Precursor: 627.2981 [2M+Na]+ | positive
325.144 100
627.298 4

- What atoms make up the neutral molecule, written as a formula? C16H19FN4O
- Instrument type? Bruker timsTOF Pro 2
- Which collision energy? 20 eV
- CCS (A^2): 267.7
